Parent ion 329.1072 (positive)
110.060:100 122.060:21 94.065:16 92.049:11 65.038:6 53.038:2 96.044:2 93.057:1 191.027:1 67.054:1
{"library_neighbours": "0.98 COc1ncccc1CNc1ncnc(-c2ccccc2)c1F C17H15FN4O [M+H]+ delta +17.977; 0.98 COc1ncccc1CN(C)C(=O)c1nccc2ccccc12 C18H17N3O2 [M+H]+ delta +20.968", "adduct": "[M+H]+", "formula": "C16H16N4O2S", "fragments": "122.060 C7H8NO+, 110.060 C6H8NO+, 94.065 C6H8N+, 92.049 C6H6N+", "smiles": "c1ccnc(OC)c1CN(C)C(=O)c1cc(-c2cccs2)[nH]n1", "name": "N-[(2-METHOXYPYRIDIN-3-YL)METHYL]-N-METHYL-3-(THIOPHEN-2-YL)-1H-PYRAZOLE-5-CARBOXAMIDE", "instrument": "Orbitrap ID-X", "collision_energy": "60% (normalized)"}
